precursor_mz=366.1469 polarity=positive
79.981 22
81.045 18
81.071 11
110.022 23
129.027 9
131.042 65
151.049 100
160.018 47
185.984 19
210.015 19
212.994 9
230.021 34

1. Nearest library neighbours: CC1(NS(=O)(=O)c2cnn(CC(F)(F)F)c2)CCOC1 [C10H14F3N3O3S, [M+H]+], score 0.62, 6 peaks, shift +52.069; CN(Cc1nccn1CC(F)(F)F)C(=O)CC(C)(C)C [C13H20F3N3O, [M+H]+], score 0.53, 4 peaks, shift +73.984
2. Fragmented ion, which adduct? [M+H]+
3. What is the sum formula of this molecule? C15H22F3N3O2S
4. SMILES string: CC1(C)C2CCC1(C)C(NS(=O)(=O)c1cnn(CC(F)(F)F)c1)C2
5. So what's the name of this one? 1-(2,2,2-trifluoroethyl)-N-{1,7,7-trimethylbicyclo[2.2.1]heptan-2-yl}-1H-pyrazole-4-sulfonamide
6. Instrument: Bruker timsTOF Pro 2
7. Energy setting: 60 eV
8. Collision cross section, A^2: 186.9
